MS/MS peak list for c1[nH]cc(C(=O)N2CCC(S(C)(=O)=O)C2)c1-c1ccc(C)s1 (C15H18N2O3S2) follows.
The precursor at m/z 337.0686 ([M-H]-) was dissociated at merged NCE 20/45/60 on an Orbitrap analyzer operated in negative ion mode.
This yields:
mz:41.998 int:3 CNO- | mz:63.962 int:28 O2S- | mz:78.985 int:54 CH3O2S- | mz:161.030 int:5 C9H7NS- | mz:162.038 int:8 C9H8NS- | mz:217.044 int:4 C11H9N2OS- | mz:257.075 int:32 C14H13N2OS- | mz:337.069 int:100 C15H17N2O3S2-
